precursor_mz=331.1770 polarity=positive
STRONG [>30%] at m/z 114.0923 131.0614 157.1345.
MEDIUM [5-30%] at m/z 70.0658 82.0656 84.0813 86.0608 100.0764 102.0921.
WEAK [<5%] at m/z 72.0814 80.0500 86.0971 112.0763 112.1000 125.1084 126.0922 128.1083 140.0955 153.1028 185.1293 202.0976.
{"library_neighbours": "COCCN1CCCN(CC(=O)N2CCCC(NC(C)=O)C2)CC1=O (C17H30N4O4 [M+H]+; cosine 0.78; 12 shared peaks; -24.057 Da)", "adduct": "[M+H]+", "formula": "C17H22N4O3", "precursor_ion": "C17H23N4O3+", "fragments": "157.1345 C8H17N2O+, 131.0614 C8H7N2+, 114.0923 C6H12NO+", "rdbe": "9", "groups": "lactam; methoxy; tertiary amine; benzene ring", "smiles": "COCCN1CCCN(Cc2nc(-c3ccccc3)no2)CC1=O", "name": "1-(2-methoxyethyl)-4-[(3-phenyl-1,2,4-oxadiazol-5-yl)methyl]-1,4-diazepan-2-one", "instrument": "Bruker timsTOF Pro 2", "collision_energy": "40 eV", "ccs": "175.7"}
